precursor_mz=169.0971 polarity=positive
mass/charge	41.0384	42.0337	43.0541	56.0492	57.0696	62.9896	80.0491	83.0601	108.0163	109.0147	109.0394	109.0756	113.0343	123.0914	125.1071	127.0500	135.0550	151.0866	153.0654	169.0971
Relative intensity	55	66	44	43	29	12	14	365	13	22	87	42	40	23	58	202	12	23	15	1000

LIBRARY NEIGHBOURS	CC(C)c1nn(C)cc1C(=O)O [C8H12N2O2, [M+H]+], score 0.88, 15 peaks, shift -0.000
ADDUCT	[M+H]+
FORMULA	C8H12N2O2
FRAGMENTS	127.0500 C5H7N2O2+, 125.1071 C7H13N2+, 109.0394 C5H5N2O+, 83.0601 C4H7N2+, 41.0384 C3H5+
GROUPS	carboxylic acid, pyrazole
SMILES	CC(C)c1c(C(=O)O)cnn1C
INSTRUMENT	Orbitrap ID-X
COLLISION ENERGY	stepped or merged NCE 20/30/60
